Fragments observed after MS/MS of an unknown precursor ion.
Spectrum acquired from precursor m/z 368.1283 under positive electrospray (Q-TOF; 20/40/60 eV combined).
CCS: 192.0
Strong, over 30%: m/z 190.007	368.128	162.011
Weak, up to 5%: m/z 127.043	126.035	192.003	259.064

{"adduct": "[M+H]+", "precursor_ion": "C19H19ClN5O+", "fragments": "190.007 C10H5ClNO+, 162.011 C9H5ClN+, 127.043 C9H5N+, 126.035 C9H4N+", "formula": "C19H18ClN5O", "rdbe": "13", "smiles": "Cc1nccc(N2CCN(C(=O)c3ccc(Cl)c4cccnc34)CC2)n1"}
